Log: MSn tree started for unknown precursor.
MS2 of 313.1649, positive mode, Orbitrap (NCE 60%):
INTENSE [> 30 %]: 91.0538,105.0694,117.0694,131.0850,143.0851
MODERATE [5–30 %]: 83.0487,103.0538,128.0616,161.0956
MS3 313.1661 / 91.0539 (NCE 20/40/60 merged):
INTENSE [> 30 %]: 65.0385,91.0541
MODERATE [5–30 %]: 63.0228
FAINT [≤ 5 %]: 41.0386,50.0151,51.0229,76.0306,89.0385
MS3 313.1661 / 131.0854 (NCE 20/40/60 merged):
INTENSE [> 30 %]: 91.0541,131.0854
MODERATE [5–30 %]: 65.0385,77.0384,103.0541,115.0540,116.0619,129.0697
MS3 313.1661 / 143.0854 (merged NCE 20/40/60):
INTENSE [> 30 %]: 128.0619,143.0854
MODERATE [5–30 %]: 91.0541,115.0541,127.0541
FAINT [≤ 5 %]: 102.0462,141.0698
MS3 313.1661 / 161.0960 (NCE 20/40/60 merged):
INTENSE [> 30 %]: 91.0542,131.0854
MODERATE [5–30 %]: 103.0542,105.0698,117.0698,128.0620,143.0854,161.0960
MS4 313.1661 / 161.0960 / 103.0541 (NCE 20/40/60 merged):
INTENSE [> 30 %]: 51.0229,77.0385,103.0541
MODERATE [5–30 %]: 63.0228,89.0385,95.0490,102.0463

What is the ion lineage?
C17H21N4O2+, minus C10H14N4O2 gives C7H7+
C17H21N4O2+, minus C7H10N4O2 gives C10H11+
C17H21N4O2+, minus C6H10N4O2 gives C11H11+
C17H21N4O2+, minus C6H8N4O gives C11H13O+, minus C3H6O gives C8H7+
State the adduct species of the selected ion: [M+H]+. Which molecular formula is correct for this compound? C17H20N4O2. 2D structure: O=C(N1CC(n2nccn2)C1)C1(c2ccccc2)CCOCC1.
